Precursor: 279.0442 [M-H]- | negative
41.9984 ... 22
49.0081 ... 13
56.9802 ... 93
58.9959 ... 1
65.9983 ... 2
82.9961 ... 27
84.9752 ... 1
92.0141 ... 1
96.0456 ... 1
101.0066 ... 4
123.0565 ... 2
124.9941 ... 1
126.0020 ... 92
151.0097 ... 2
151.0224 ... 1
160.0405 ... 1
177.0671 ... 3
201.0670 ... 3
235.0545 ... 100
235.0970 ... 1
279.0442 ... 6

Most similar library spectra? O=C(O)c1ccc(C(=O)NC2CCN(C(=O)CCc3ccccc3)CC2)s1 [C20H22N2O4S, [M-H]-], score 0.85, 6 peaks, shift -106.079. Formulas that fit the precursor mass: C12H12N2O4S (-1.1 ppm), C12H18ClFS2 (-2.8 ppm), C7H15F2O7P (-3.1 ppm); 25 CHNOPSFCl formulas within 5 ppm. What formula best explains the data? C12H12N2O4S. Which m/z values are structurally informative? 41.9984 = cyanate. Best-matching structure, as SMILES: O=C(NCc1c(C)noc1C)c1ccc(C(=O)O)s1. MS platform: Orbitrap ID-X, MSn scans merged into one pseudo-MS2. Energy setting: stepped or merged NCE 15/20/40/60.
